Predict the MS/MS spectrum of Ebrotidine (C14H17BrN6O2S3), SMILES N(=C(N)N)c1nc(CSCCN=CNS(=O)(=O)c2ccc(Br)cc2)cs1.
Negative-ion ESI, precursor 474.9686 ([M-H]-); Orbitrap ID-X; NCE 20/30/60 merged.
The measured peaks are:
{"peakList": [[57.975, 14], [58.996, 10, "C2H3S-"], [66.009, 18], [78.918, 36, "Br-"], [111.002, 40, "C4H3N2S-"], [138.013, 30, "C5H4N3S-"], [168.977, 18, "C5H3N3S2-"], [169.960, 80], [169.985, 15, "C5H4N3S2-"], [196.971, 9], [223.011, 44], [260.933, 100], [320.936, 87, "C9H10BrN2O2S2-"], [432.945, 31], [457.940, 81, "C14H13BrN5O2S3-"], [474.967, 72, "C14H16BrN6O2S3-"]]}
